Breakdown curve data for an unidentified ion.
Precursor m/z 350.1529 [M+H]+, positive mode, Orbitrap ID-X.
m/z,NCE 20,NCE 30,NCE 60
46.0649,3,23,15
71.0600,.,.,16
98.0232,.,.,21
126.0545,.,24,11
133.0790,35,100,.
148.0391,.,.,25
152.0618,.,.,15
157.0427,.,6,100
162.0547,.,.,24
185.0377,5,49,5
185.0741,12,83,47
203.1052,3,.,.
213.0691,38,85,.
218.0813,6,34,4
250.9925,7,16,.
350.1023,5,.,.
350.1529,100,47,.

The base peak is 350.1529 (C17H24N3O3S+) when the collision energy is low and 157.0427 (C6H9N2OS+) when it is high.
Q: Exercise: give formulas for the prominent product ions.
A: 218.0813 C12H12NO3+; 213.0691 C9H13N2O2S+; 185.0741 C8H13N2OS+; 185.0377 C7H9N2O2S+; 162.0547 C9H8NO2+; 157.0427 C6H9N2OS+; 148.0391 C8H6NO2+; 133.0790 C5H13N2S+
Q: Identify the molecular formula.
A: C17H23N3O3S
Q: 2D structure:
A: CCN=C1SC(C(=O)Nc2cccc(OCC)c2)CC(=O)N1CC
